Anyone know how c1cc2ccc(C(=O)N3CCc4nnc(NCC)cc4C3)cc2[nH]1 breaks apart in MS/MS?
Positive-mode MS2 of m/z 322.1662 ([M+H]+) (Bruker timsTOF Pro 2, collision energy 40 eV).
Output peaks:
**HIGH (30-100%)** 144.045
**MID (5-30%)** 116.050	177.114	179.129
**LOW (0-5%)** 322.167
CCS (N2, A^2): 185.2
